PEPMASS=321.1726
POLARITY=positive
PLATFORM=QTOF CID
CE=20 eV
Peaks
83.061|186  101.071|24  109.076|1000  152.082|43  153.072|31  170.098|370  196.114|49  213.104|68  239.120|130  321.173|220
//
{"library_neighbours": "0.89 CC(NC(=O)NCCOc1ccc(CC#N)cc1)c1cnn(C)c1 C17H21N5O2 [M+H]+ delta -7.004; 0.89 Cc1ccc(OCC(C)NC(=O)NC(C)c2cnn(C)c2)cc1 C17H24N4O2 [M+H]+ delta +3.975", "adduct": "[M+H]+", "candidate_formulas": "C11H24F4N4S (-1.4 ppm), C16H21FN4O2 (+1.5 ppm), C11H22ClFN8 (+4.1 ppm), C10H23F3N4O4 (-5.7 ppm), C18H24O5 (+9.2 ppm); 29 CHNOPSFCl formulas within 10 ppm", "formula": "C16H21FN4O2", "fragments": "239.120 C12H16FN2O2+, 213.104 C10H14FN2O2+, 170.098 C9H13FNO+, 153.072 C9H10FO+, 152.082 C7H10N3O+, 109.076 C6H9N2+, 83.061 C4H7N2+", "groups": "urea, benzene ring, pyrazole, aryl fluoride", "smiles": "CC(COc1ccccc1F)NC(=O)NC(C)c1cnn(C)c1"}
